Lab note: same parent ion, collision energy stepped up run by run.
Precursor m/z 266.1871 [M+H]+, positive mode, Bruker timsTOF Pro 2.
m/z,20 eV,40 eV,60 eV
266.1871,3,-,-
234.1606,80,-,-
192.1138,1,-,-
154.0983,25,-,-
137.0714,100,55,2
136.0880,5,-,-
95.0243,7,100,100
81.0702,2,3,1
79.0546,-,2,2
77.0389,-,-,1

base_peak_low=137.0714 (C7H9N2O+); base_peak_high=95.0243 (C4H3N2O+)
1. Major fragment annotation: 234.1606 C13H20N3O+; 154.0983 C7H12N3O+; 137.0714 C7H9N2O+; 95.0243 C4H3N2O+
2. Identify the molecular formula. C14H23N3O2
3. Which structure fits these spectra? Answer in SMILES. COC1(C(C)NC(=O)c2ccn(C(C)C)n2)CCC1
4. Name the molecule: N-[1-(1-methoxycyclobutyl)ethyl]-1-(propan-2-yl)-1H-pyrazole-3-carboxamide
